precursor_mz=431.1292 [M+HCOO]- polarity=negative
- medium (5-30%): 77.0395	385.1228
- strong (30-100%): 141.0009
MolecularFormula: C20H22N2O4S. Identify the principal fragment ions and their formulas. 385.1228 C20H21N2O4S-, 141.0009 C6H5O2S-, 77.0395 C6H5-. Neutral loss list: CH2O2 (formic acid from the adduct) to 385.1228. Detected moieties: amide; sulfone; benzene ring. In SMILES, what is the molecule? CN(C)C(=O)c1cccc(C(=O)NC2CC(S(=O)(=O)c3ccccc3)C2)c1. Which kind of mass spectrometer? Bruker timsTOF Pro 2. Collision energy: 20/40/60 eV combined. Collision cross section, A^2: 203.7.
